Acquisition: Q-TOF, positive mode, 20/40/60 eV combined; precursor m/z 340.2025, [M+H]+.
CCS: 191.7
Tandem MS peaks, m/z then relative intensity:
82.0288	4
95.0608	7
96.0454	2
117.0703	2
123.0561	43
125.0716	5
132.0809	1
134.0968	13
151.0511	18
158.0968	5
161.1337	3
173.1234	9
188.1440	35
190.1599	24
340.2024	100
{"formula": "C20H25N3O2", "smiles": "Cc1nc(C(=O)N2CCc3cc(C(C)(C)C)ccc3C2)c(=O)[nH]c1C"}
